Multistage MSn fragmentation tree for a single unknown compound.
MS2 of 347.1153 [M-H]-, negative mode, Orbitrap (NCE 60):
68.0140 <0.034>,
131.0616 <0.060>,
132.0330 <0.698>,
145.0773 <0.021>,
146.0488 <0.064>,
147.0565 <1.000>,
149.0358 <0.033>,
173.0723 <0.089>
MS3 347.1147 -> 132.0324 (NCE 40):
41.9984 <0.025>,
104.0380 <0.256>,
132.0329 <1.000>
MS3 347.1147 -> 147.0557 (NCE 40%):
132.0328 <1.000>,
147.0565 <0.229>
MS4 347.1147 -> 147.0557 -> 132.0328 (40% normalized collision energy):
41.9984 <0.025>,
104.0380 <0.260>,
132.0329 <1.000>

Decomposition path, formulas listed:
C19H15N4O3- -(C12H11N2O2)-> C7H4N2O-
C19H15N4O3- -(C11H8N2O2)-> C8H7N2O- -(CH3)-> C7H4N2O-
Formula: C19H16N4O3
Smiles: Cc1ccc(NC(=O)c2ccc3[nH]c(=O)n(C)c3c2)cc1-c1ncco1
